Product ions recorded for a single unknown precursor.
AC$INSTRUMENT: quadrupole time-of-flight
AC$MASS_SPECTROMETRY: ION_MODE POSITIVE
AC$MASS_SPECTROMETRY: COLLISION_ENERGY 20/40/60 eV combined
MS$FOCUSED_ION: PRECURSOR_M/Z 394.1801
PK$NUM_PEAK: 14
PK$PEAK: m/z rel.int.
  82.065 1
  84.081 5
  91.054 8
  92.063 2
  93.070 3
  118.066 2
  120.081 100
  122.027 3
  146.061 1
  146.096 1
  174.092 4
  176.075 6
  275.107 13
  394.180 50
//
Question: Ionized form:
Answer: [M+H]+
Question: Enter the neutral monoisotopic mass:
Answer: 393.1722
Question: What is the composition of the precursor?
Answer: C19H28N3O4S+
Question: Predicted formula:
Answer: C19H27N3O4S
Question: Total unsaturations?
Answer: 8
Question: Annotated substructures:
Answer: amide; lactam; sulfonamide; benzene ring; piperidine
Question: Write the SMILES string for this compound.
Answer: CCS(=O)(=O)N1CCC(NC(=O)C2CC(=O)N(c3ccc(C)cc3)C2)CC1
